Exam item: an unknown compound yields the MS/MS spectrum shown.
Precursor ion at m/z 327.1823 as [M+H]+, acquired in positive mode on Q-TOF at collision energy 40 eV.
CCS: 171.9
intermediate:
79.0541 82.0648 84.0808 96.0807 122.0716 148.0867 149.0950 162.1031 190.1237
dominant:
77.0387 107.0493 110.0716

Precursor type [M+H]+; M(neutral) = 327.1823 - 1.0073 = 326.1750 Da.
Accurate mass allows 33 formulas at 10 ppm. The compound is C18H22N4O2 (+2.3 ppm, 10 rings plus double bonds).
Given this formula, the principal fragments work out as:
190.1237 C12H16NO+, loss of C6H7N3O
162.1031 C9H12N3+, loss of C9H11NO2
148.0867 C8H10N3+, loss of C10H13NO2
122.0716 C6H8N3+, loss of C12H15NO2
110.0716 C5H8N3+, loss of C13H15NO2
107.0493 C7H7O+, loss of C11H16N4O
84.0808 C5H10N+, loss of C13H13N3O2; tetrahydropyridinium (piperidine type)
79.0541 C6H7+, loss of C12H16N4O2
77.0387 C6H5+, loss of C12H18N4O2; phenyl
Substructure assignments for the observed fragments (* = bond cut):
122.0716 *C(*)Nc1ccc(C)nn1
110.0716 *Nc1ccc(C)nn1
107.0493 *COc1ccccc1
84.0808 *C1CCN(*)CC1
Annotation: Cc1ccc(NC2CCN(C(=O)COc3ccccc3)CC2)nn1, C18H22N4O2
